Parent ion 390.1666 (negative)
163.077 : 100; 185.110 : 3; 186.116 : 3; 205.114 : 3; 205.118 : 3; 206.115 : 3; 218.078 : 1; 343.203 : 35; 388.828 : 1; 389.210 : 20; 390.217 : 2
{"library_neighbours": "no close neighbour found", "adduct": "[M+HCOO]-", "formula": "C18H23N3O4", "smiles": "COC(=O)C(C)(CNC(=O)N1CC(=O)N(C2CC2)C1)c1ccccc1", "instrument": "Bruker timsTOF Pro 2", "collision_energy": "20 eV", "ccs": "193.8"}
